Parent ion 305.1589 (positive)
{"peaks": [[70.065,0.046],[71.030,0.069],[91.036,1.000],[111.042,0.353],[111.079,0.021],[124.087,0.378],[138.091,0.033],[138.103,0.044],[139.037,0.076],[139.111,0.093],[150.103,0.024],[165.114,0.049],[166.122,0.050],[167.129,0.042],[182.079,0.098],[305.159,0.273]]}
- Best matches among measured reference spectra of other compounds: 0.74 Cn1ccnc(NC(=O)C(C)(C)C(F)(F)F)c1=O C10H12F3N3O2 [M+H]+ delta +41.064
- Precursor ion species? [M+H]+
- If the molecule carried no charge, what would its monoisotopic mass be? 304.1511
- Which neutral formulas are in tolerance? C13H19F3N4O (+1.7 ppm), C14H24O7 (-1.9 ppm), C15H25FO3S (+2.6 ppm); 23 CHNOPSFCl formulas within 10 ppm
- Neutral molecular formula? C13H19F3N4O
- Product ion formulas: 124.087 C6H10N3+; 111.042 C4H6F3+; 91.036 C4H5F2+
- Functional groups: amide; trifluoromethyl
- Inferred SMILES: CC(C)c1nnc2n1CCN(C(=O)C(C)(C)C(F)(F)F)C2
- Name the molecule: 3,3,3-trifluoro-2,2-dimethyl-1-[3-(propan-2-yl)-5H,6H,7H,8H-[1,2,4]triazolo[4,3-a]pyrazin-7-yl]propan-1-one
- Which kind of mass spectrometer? Bruker timsTOF Pro 2
- Which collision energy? 40 eV
- CCS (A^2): 164.6
